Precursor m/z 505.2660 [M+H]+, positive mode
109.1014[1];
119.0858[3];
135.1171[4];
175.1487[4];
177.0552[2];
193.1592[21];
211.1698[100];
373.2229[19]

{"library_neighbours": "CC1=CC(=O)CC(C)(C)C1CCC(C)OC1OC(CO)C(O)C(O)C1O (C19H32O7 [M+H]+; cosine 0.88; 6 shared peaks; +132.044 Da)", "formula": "C24H40O11", "rdbe": "5", "class": "Fatty Acyls / Fatty acyl glycosides", "np_class": "Terpenoids > Apocarotenoids > Apocarotenoids(ε-)", "smiles": "OC1C(O)COC(OCC2OC(OC(C)CCC3C(C)=CC(=O)CC3(C)C)C(O)C(O)C2O)C1O", "name": "2-Cyclohexen-1-one, 3,5,5-trimethyl-4-(3-((6-O-beta-D-xylopyranosyl-beta-D-glucopyranosyl)oxy)butyl)-", "instrument": "Orbitrap ID-X", "collision_energy": "NCE 15"}
